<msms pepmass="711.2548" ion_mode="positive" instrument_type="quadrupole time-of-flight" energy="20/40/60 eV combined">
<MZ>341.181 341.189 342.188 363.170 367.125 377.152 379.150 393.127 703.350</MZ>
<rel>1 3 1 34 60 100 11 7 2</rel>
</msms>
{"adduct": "[2M+Na]+", "formula": "C19H18F2N2O2"}
